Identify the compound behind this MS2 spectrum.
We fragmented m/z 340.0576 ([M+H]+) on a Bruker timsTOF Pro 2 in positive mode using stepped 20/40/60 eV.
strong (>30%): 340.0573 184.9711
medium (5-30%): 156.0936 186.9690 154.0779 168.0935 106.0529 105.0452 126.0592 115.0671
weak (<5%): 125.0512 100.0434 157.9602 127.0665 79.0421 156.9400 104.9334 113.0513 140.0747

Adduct [M+H]+ -> M = 340.0576 - 1.0073 = 339.0503 Da
Allowing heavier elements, C13H15BrFN5 fits at +2.5 ppm (RDBE 8).
Main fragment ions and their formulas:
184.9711 C6H6BrN2+, loss of C7H10FN3
168.0935 C8H11FN3+, loss of C5H5BrN2
156.0936 C7H11FN3+, loss of C6H5BrN2
154.0779 C7H9FN3+, loss of C6H7BrN2
126.0592 C6H7FN2+, loss of C7H9BrN3
125.0512 C6H6FN2+, loss of C7H10BrN3
105.0452 C6H5N2+, loss of C7H11BrFN3
Fragment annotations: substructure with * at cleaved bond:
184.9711 *CCc1ncc(Br)cn1
168.0935 *CN(C)c1nc(C)nc(C)c1F
156.0936 *N(C)c1nc(C)nc(C)c1F
154.0779 *N(C)c1nc(C)nc(C)c1F
We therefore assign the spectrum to Cc1nc(C)c(F)c(N(C)CCc2ncc(Br)cn2)n1, a compound of formula C13H15BrFN5.
